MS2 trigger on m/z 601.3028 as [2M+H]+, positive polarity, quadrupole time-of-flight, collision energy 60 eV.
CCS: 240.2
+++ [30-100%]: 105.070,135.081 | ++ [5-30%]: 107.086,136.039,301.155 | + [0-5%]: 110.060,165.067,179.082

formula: C17H20N2O3
smiles: c1(=O)cc(C(=O)N(C)Cc2cc(C)ccc2OC)ccn1C
